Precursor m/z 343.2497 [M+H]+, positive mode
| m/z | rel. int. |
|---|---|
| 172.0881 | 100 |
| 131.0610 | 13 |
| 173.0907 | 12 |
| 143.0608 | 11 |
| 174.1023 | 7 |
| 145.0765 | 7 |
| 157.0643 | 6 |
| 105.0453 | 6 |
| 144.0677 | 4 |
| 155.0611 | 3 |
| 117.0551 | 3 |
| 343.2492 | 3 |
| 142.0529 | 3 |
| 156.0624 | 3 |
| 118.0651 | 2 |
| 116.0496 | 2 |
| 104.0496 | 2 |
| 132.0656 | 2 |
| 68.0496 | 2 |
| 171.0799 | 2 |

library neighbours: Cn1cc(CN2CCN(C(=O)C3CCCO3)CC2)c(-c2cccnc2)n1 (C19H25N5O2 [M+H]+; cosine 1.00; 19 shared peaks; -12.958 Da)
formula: C20H30N4O
fragments: 174.1023 C10H12N3+, 172.0881 C10H10N3+, 155.0611 C10H7N2+, 145.0765 C9H9N2+, 143.0608 C9H7N2+, 131.0610 C8H7N2+, 105.0453 C6H5N2+
smiles: CCC(CC)C1CC(NCc2cn(C)nc2-c2cccnc2)CCO1
instrument: Bruker timsTOF Pro 2
collision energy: 20/40/60 eV combined
ccs: 184.5
